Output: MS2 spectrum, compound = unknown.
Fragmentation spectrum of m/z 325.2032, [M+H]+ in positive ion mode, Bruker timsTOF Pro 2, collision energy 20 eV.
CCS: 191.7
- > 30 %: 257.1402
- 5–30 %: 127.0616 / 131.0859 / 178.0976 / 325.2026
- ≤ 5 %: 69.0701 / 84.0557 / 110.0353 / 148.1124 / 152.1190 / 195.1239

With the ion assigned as [M+H]+, the free molecule has mass 325.2032 - 1.0073 = 324.1959.
Against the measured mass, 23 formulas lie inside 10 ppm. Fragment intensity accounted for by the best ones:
C19H24N4O +2.8 ppm, 100%
C9H22F2N10O +4.0 ppm, 92%
C19H32S2 +4.3 ppm, 84%
Most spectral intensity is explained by C19H24N4O; it sits at +2.8 ppm with RDBE 10.
Fragment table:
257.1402 C14H17N4O+, loss of C5H8
178.0976 C9H12N3O+, loss of C10H13N
131.0859 C10H11+, loss of C9H14N4O
127.0616 C4H7N4O+, loss of C15H18
69.0701 C5H9+, loss of C14H16N4O
Annotation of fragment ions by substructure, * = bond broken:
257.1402 *n1cc(NC(=O)NC2CCc3ccccc3C2)cn1
178.0976 *C(=O)Nc1cnn(C(C)C2CC2)c1
131.0859 *C1CCc2ccccc2C1
127.0616 *NC(=O)Nc1cnn(*)c1
Pretty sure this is CC(C1CC1)n1cc(NC(=O)NC2CCc3ccccc3C2)cn1 - formula checks out as C19H24N4O.
